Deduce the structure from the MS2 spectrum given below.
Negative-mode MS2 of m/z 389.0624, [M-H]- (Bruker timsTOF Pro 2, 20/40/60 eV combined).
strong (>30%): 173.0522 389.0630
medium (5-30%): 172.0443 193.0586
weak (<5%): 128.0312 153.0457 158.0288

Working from [M-H]-: M = 389.0624 + 1.0073 = 390.0697 Da.
Taking C18H13ClF2N4O2 from the 208 candidates at 10 ppm (+0.4 ppm error, RDBE 13).
So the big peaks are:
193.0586 C10H7F2N2-, loss of C8H5ClN2O2
173.0522 C10H6FN2-, loss of C8H6ClFN2O2
Matched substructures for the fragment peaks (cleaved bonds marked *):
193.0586 *c1cc(C)n(-c2ccc(F)cc2F)n1
Best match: Cc1cc(C(=O)Nc2ccc(C(N)=O)c(Cl)c2)nn1-c1ccc(F)cc1F [C18H13ClF2N4O2]
Caveat: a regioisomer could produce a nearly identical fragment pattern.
